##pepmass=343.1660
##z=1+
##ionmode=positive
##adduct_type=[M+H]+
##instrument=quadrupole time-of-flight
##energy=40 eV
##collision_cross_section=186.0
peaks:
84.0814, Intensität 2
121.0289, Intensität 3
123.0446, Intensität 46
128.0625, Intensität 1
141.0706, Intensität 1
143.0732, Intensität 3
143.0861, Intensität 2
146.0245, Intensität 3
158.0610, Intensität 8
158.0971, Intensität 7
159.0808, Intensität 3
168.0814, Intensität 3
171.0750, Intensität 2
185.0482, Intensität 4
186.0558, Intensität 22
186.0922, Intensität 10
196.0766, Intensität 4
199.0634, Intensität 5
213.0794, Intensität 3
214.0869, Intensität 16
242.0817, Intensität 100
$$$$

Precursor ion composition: C19H23N2O4+. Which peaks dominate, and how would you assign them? 242.0817 C14H12NO3+; 214.0869 C13H12NO2+; 186.0922 C12H12NO+; 186.0558 C11H8NO2+; 123.0446 C7H7O2+. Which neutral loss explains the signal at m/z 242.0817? C5H11NO. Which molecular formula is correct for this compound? C19H22N2O4. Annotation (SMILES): CCc1ccc(C(=O)Nc2cccc(C(=O)N3CCCC(O)C3)c2)o1.
